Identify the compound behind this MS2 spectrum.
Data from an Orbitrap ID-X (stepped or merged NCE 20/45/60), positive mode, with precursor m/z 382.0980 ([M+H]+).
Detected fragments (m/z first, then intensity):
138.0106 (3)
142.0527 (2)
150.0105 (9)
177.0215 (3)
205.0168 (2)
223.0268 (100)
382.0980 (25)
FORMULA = C17H20ClN3O3S
SMILES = CS(=O)(=O)CC1CCN(C(=O)c2cn(-c3cccc(Cl)c3)cn2)CC1
